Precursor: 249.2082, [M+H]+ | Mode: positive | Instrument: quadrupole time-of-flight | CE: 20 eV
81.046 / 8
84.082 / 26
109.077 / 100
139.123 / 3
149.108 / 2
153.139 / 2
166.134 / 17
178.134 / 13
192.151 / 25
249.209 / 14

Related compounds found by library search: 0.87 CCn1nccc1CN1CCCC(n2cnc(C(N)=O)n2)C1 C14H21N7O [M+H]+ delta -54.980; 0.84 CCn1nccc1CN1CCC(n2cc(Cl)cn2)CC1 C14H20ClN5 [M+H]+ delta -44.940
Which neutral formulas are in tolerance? C11H25FN4O (-1.3 ppm), C14H24N4 (+3.3 ppm), C13H29ClN2 (-4.0 ppm); 4 CHNOPSFCl formulas within 10 ppm
Chemical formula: C14H24N4
Which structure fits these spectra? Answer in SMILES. CCn1nccc1CN(CC1CCCN1)C1CC1
